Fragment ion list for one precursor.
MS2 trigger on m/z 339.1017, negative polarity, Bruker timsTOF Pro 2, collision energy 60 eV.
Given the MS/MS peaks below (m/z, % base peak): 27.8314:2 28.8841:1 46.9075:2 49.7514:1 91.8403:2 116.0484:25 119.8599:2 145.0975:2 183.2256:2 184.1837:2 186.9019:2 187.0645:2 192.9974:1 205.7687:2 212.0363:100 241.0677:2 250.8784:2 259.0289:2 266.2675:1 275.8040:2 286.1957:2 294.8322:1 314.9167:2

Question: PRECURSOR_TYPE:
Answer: [M-H]-
Question: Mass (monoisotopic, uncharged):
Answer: 340.1091
Question: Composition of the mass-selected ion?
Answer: C18H16ClN4O-
Question: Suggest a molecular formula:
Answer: C18H17ClN4O
Question: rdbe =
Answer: 12
Question: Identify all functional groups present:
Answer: amide, benzene ring, pyridine, pyrazole, aryl chloride
Question: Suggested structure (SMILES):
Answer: c1ccc(C)c(-n2ncc(NC(=O)c3ccncc3Cl)c2CC)c1
Question: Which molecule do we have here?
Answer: 3-chloro-N-[5-ethyl-1-(2-methylphenyl)-1H-pyrazol-4-yl]pyridine-4-carboxamide
